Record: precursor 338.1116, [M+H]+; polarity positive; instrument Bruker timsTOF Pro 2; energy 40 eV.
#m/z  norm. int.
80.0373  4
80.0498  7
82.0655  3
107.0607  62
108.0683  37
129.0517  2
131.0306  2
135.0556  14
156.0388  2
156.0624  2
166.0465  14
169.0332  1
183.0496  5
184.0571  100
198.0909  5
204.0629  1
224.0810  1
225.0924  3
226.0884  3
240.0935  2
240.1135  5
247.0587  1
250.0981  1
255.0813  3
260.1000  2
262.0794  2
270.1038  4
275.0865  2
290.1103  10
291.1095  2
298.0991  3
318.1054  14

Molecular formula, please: C16H14F3N3O2. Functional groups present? amide, benzene ring, pyrimidine, trifluoromethyl. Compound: 2-(pyrimidin-5-yl)-1-[6-(trifluoromethyl)-3,4-dihydro-2H-1,4-benzoxazin-4-yl]propan-1-one. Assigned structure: CC(C(=O)N1CCOc2ccc(C(F)(F)F)cc21)c1cncnc1.
